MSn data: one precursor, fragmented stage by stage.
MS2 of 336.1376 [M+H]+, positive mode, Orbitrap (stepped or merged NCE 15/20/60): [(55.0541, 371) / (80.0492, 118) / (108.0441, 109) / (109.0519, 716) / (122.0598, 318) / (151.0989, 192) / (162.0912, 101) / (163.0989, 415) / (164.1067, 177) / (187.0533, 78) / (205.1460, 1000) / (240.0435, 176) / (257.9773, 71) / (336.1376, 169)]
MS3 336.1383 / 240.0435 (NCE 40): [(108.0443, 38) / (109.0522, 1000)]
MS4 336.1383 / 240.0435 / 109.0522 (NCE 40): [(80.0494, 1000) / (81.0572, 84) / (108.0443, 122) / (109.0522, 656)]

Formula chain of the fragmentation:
C16H22N3O3S+, minus C7H12 gives C9H10N3O3S+, minus C3H3N2O2S gives C6H7NO+
Chemical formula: C16H21N3O3S
Predicted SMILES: CC(C)Oc1ccccc1NS(=O)(=O)c1ccnn1C1CCC1
